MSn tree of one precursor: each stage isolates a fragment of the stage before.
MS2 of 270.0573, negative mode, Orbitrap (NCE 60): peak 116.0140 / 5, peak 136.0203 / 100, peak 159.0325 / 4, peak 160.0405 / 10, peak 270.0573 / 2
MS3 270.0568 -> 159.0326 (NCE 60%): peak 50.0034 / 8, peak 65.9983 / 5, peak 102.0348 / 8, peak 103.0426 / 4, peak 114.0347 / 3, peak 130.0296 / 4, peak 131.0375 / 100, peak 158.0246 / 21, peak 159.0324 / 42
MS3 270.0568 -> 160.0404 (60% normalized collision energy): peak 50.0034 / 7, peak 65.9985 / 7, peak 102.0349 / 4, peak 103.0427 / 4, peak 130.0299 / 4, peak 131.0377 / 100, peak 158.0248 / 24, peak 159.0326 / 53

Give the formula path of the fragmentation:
C15H9FNO3- -(C6H4FO)-> C9H5NO2-
C15H9FNO3- -(C6H3FO)-> C9H6NO2-
Question: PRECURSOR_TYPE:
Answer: [M-H]-
Question: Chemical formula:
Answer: C15H10FNO3
Question: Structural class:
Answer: Oxazoles
Question: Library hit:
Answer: Prinaberel
Question: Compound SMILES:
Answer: C=Cc1cc(O)cc2nc(-c3ccc(O)c(F)c3)oc12
